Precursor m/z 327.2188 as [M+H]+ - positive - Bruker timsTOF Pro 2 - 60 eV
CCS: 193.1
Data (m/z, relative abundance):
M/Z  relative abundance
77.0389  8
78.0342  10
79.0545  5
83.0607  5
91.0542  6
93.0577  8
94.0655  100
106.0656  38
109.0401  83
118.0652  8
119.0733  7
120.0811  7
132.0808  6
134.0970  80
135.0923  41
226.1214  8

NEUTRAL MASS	326.2107
PRECURSOR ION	C19H27N4O+
FORMULA	C19H26N4O
NAME	1-cyclopentyl-5-methyl-N-[2-(6-methylpyridin-3-yl)propan-2-yl]-1H-pyrazole-4-carboxamide
SMILES	Cc1ccc(C(C)(C)NC(=O)c2cnn(C3CCCC3)c2C)cn1
